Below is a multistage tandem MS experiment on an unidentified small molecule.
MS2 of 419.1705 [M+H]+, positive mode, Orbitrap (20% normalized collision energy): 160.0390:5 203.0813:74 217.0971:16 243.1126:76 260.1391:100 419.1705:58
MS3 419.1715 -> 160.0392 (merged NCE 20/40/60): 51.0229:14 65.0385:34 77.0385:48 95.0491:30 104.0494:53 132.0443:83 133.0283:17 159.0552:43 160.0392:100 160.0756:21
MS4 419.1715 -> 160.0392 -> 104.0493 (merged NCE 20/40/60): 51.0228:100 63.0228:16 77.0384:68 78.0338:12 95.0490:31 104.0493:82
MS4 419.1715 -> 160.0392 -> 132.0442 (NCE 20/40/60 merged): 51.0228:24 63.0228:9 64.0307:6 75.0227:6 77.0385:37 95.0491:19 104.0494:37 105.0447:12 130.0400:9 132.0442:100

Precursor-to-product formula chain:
C23H23N4O4+ -(C14H17N3O2)-> C9H6NO2+ -(C2O2)-> C7H6N+
C23H23N4O4+ -(C14H17N3O2)-> C9H6NO2+ -(CO)-> C8H6NO+
Write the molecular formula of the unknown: C23H22N4O4. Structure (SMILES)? CCOc1ccc(-c2ccc(=O)n(CCNC(=O)Cc3noc4ccccc34)n2)cc1.
